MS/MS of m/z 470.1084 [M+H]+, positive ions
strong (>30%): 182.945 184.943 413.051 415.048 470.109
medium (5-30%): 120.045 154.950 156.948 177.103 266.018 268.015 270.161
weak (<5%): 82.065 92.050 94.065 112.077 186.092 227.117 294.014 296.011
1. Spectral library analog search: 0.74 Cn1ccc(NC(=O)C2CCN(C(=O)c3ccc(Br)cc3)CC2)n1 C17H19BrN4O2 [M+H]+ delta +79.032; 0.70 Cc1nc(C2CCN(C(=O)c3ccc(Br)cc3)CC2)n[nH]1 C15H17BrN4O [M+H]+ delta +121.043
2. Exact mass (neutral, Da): 469.1001
3. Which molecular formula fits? C23H24BrN3O3
4. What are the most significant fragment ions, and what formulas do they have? 413.051 C20H18BrN2O3+, 294.014 C13H13BrNO2+, 270.161 C16H20N3O+, 266.018 C12H13BrNO+, 182.945 C7H4BrO+, 177.103 C10H13N2O+, 154.950 C6H4Br+, 120.045 C7H6NO+
5. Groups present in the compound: amide; benzene ring; piperidine; aryl bromide
6. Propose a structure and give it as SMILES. O=C(NC1CC1)c1cccc(NC(=O)C2CCN(C(=O)c3ccc(Br)cc3)CC2)c1
7. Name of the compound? 1-(4-bromobenzoyl)-N-[3-(cyclopropylcarbamoyl)phenyl]piperidine-4-carboxamide
8. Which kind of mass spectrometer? Bruker timsTOF Pro 2
9. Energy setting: stepped 20/40/60 eV
10. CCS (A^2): 199.8
